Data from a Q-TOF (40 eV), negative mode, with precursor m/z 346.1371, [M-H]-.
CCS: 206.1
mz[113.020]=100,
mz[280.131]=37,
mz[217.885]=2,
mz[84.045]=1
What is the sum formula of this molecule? C18H19F2N3O2
What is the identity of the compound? rac-3-cyclopropyl-N-[(2R,3S)-2-(3,4-difluorophenyl)oxolan-3-yl]-1-methyl-1H-pyrazole-5-carboxamide
Suggested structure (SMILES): C1CC(NC(=O)c2cc(C3CC3)nn2C)C(c2ccc(F)c(F)c2)O1
